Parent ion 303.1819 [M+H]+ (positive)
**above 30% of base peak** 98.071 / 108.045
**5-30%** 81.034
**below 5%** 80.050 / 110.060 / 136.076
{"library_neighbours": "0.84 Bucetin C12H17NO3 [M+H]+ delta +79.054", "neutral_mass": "302.1743", "formula": "C16H22N4O2", "precursor_ion": "C16H23N4O2+", "fragments": "136.076 C8H10NO+, 108.045 C6H6NO+, 98.071 C4H8N3+", "rdbe": "8", "name": "3-(3,5-dimethyl-1H-1,2,4-triazol-1-yl)-N-(4-ethoxyphenyl)butanamide", "smiles": "c1cc(OCC)ccc1NC(=O)CC(C)n1nc(C)nc1C", "instrument": "Bruker timsTOF Pro 2", "collision_energy": "60 eV", "ccs": "179.9"}
